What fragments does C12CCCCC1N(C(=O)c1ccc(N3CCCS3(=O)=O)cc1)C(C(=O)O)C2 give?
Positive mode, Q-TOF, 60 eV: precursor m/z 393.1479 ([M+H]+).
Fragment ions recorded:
intense (above 30% of base peak): [224.038 [C10H10NO3S+] 132.045 [C8H6NO+]]
moderate (5-30%): [117.058 [C8H7N+] 104.050 [C7H6N+]]
faint (below 5%): [226.036 176.070 [C10H10NO2+] 160.075 [C10H10NO+] 131.075 [C9H9N+] 78.033 [C5H4N+] 77.039 [C6H5+]]
